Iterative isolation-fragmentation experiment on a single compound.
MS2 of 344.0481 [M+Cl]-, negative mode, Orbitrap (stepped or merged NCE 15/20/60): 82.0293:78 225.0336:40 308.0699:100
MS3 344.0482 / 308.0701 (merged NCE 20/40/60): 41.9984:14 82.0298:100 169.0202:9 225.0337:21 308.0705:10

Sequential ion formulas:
C13H15ClN3O4S-, minus ClH gives C13H14N3O4S-
Q: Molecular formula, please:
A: C13H15N3O4S
Q: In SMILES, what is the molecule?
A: Cc1cc(C(=O)NCCc2ccc(S(N)(=O)=O)cc2)no1
